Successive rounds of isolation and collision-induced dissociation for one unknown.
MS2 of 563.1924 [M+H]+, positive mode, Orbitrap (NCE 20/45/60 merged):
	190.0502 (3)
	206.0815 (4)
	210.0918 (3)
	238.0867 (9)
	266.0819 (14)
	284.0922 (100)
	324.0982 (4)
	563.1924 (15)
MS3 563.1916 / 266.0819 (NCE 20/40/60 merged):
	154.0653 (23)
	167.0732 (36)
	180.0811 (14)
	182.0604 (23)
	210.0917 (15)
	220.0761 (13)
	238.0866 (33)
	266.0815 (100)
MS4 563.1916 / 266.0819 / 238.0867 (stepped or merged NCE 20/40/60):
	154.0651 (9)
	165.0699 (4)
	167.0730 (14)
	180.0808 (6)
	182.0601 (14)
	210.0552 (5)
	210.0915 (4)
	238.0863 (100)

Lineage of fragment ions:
C32H27N4O6+, minus C16H15N3O3 gives C16H12NO3+, minus CO gives C15H12NO2+
Question: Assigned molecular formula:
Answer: C32H26N4O6
Question: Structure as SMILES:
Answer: COc1cc2nccc(Oc3ccc(NC(=O)c4cc5c(n(-c6ccccc6)c4=O)CCCC5=O)nc3)c2cc1OC
